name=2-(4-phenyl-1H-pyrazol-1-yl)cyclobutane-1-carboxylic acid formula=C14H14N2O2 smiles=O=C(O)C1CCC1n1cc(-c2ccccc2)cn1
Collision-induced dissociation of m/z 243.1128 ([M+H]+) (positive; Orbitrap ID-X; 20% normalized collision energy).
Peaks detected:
53.0386 (5, C4H5+), 55.0179 (12, C3H3O+), 73.0284 (4, C3H5O2+), 81.0335 (17, C5H5O+), 171.0919 (100, C11H11N2+), 197.1076 (6, C13H13N2+), 225.1025 (59, C14H13N2O+), 243.1130 (33, C14H15N2O2+)
